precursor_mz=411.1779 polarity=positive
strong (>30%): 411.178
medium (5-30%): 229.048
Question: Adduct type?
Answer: [M+Na]+
Question: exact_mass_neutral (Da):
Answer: 388.1886
Question: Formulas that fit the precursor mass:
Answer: C22H28O6 (+0.2 ppm), C16H29FN6S2 (+2.0 ppm), C19H29FO7 (-2.7 ppm), C20H33FO2S2 (-4.9 ppm); 44 CHNOPSFCl formulas within 5 ppm
Question: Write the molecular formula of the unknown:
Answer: C22H28O6
Question: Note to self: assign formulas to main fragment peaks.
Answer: 229.048 C11H10NaO4+
Question: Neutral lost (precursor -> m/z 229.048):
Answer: C11H18O2
Question: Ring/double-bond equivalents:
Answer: 9
Question: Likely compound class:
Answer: Lipids and lipid-like molecules > Prenol lipids > Terpene lactones
Question: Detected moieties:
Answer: carboxylic acid, lactone, phenol, methoxy, benzene ring
Question: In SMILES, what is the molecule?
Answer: COc1c(C)c2c(c(O)c1CC=C(C)CCC=C(C)CCC(=O)O)C(=O)OC2
Question: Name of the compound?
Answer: Mycophenolic acid IV
Question: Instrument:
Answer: Orbitrap ID-X
Question: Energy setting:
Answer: NCE 20
